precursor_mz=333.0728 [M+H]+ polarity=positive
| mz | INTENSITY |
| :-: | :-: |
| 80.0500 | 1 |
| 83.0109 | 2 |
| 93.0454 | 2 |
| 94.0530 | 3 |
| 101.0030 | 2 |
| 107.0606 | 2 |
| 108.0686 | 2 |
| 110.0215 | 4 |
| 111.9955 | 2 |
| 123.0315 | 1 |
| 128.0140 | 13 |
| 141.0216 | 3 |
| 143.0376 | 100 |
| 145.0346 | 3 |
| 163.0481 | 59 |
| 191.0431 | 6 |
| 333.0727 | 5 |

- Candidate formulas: C13H12ClF3N4O (+1.1 ppm), C21H10F2O2 (+1.9 ppm), C7H13F5N2O7 (+3.7 ppm); 98 CHNOPSFCl formulas within 10 ppm
- Deduce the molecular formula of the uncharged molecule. C13H12ClF3N4O
- Structure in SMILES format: c1(Cl)ccc(N(C)C(=O)Cc2ccn(CC(F)(F)F)n2)nc1
- Instrument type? Bruker timsTOF Pro 2
- CE: 20/40/60 eV combined
- Collision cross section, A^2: 167.2
